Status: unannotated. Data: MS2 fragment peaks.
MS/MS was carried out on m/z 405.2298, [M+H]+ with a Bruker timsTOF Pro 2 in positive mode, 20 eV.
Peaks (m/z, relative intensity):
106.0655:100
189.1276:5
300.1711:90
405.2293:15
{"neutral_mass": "404.2212", "formula": "C24H28N4O2", "smiles": "COc1cc(C2(C(=O)Nc3ccn(CCc4ccncc4)n3)CCCC2)ccc1C"}
